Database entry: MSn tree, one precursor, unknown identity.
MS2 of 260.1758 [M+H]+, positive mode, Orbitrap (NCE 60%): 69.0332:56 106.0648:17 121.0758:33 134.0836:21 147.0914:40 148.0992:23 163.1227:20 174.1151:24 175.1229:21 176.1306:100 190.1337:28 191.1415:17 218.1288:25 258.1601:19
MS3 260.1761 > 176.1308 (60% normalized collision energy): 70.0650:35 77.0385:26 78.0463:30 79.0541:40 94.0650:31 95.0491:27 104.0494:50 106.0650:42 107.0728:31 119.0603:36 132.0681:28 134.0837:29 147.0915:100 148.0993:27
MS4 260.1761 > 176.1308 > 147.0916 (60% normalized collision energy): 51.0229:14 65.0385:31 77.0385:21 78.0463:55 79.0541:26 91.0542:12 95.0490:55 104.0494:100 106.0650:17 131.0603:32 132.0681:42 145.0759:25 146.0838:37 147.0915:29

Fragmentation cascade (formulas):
C15H22N3O+ -(C4H6NO)-> C11H16N2+ -(C2H5)-> C9H11N2+
FORMULA	C15H21N3O
SMILES	Cc1cc(CNC(=O)C2CC2)cc(N2CCCC2)n1
